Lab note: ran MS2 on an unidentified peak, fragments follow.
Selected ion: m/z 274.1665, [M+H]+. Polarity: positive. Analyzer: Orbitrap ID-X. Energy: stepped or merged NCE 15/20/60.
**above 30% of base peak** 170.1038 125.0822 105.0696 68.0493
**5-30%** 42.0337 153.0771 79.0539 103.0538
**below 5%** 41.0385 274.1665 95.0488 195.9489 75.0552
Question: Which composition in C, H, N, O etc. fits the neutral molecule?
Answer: C14H19N5O
Question: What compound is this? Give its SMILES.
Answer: N(CC(N)=O)(Cc1cn(C)nn1)C(C)c1ccccc1
